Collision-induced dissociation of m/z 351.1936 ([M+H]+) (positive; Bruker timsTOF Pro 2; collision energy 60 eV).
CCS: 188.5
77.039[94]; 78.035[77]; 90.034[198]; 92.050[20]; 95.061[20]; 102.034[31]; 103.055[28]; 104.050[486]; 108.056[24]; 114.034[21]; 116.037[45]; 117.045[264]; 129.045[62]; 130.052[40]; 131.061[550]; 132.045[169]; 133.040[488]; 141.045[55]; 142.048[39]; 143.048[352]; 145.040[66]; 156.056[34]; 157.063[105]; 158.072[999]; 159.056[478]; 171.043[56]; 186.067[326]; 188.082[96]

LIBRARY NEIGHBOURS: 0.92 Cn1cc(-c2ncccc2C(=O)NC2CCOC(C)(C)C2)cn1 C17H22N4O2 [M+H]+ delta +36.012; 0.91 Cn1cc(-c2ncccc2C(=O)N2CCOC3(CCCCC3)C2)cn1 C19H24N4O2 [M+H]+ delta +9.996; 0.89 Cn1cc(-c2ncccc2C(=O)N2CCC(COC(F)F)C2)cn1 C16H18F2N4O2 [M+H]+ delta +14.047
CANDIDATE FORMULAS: C17H31ClO5 (+0.9 ppm), C16H23FN6O2 (-0.9 ppm), C11H24ClFN10 (+1.5 ppm), C19H22N6O (+2.3 ppm), C15H30N2O5S (-3.5 ppm); 41 CHNOPSFCl formulas within 10 ppm
FORMULA: C19H22N6O
GROUPS: amide; pyridine; piperidine; pyrazole
SMILES: Cn1cc(-c2ncccc2C(=O)N2CCC(c3ccnn3C)CC2)cn1
